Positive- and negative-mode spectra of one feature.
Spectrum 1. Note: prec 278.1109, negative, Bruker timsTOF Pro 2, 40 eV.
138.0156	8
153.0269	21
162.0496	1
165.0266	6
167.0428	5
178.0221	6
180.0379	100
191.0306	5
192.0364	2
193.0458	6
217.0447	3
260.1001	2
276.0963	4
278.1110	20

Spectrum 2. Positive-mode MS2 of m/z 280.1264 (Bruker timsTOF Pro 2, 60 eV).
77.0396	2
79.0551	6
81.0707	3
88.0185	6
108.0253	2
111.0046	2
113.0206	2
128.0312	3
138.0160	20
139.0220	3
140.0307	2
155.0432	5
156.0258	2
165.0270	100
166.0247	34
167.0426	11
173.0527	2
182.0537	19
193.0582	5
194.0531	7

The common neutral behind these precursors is 279.1182 from 278.1109 as [M-H]-; 279.1191 from 280.1264 as [M+H]+.
Q: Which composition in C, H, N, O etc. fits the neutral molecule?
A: C14H15F2N3O
Q: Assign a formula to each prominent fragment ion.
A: from the [M+H]+ precursor, 194.0531 C9H6F2N3+; 193.0582 C10H7F2N2+; 182.0537 C8H6F2N3+; 167.0426 C8H5F2N2+; 165.0270 C8H3F2N2+
Q: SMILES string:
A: OC1CCCCC1Nc1ncnc2cc(F)c(F)cc12
